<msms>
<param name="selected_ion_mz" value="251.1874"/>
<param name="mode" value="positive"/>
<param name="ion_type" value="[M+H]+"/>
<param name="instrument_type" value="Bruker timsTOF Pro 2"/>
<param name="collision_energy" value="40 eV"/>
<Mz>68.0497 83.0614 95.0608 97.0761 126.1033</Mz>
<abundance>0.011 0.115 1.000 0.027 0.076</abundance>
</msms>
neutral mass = 250.1794
precursor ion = C13H23N4O+
fragments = 126.1033 C6H12N3+; 95.0608 C5H7N2+; 83.0614 C4H7N2+
formula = C13H22N4O
rdbe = 5
groups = urea, pyrazole
smiles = CN(Cc1cnn(C)c1)C(=O)NC1CCCCC1
name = 1-cyclohexyl-3-methyl-3-[(1-methyl-1H-pyrazol-4-yl)methyl]urea
